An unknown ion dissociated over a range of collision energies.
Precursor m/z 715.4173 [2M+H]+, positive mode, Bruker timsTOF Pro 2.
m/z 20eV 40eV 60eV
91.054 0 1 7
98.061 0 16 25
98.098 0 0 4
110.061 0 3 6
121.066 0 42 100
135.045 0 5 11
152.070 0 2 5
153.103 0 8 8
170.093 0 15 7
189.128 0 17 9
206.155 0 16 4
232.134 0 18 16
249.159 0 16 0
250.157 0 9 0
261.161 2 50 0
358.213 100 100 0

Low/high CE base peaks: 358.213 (C20H28N3O3+) / 121.066 (C8H9O+).
1. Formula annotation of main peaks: 358.213 C20H28N3O3+, 261.161 C15H21N2O2+, 249.159 C14H21N2O2+, 232.134 C14H18NO2+, 206.155 C13H20NO+, 189.128 C13H17O+, 170.093 C7H12N3O2+, 121.066 C8H9O+
2. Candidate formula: C20H27N3O3
3. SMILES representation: COc1ccccc1C1(CNC(=O)NCc2c(C)noc2C)CCCC1
